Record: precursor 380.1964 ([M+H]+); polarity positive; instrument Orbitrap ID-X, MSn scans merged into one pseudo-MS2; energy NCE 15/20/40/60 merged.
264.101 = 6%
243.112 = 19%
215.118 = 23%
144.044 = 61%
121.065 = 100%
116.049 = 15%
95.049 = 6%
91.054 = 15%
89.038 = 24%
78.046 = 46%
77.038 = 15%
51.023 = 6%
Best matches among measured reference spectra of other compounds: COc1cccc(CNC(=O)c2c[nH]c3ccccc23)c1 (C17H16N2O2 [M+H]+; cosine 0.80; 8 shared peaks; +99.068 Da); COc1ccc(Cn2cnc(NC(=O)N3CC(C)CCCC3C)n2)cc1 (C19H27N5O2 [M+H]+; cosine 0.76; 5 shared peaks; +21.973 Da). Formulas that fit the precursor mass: C19H29ClF3NO (+0.4 ppm), C22H25N3O3 (-1.2 ppm), C15H25N9OS (-3.0 ppm), C17H28F3N3OS (-3.7 ppm), C10H28F2N7O4P (-4.5 ppm); 28 CHNOPSFCl formulas within 5 ppm. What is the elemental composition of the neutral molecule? C22H25N3O3. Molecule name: EiM08-08769. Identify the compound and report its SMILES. CC(C)C(NC(=O)c1cc2ccccc2[nH]1)C(=O)NCc1ccc(OC)cc1.
